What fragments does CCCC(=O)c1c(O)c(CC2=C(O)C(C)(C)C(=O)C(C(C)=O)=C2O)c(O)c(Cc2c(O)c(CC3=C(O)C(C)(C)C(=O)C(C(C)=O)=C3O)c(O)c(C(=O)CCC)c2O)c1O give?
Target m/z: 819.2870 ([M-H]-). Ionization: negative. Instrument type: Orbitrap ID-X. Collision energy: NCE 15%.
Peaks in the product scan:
195.0673 = 21
403.1378 = 1000
415.1382 = 34 C22H23O8-
611.2105 = 218 C32H35O12-
